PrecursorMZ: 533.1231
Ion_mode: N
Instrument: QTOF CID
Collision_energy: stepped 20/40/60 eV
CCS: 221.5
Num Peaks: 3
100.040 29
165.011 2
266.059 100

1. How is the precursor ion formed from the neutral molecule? [2M-H]-
2. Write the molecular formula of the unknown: C13H14ClNO3
3. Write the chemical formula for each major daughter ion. 266.059 C13H13ClNO3-; 100.040 C4H6NO2-
4. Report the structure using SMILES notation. c1ccc(CCC(=O)NC2(C(=O)O)CC2)c(Cl)c1
